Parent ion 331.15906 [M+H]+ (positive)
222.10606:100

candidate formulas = C11H21F3N4O4 (+0.9 ppm), C17H22N4OS (+1.1 ppm), C15H27N2O2PS (-3.9 ppm), C22H19FN2 (-4.4 ppm), C11H25Cl2FN6 (+4.9 ppm); 22 CHNOPSFCl formulas within 5 ppm
formula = C17H22N4OS
fragments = 222.10606 C11H16N3S+
groups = pyridine, piperidine
smiles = n1c(C2CC2)nsc1N1CCC(COc2ccncc2C)CC1
instrument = Orbitrap ID-X
collision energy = 20% (normalized)
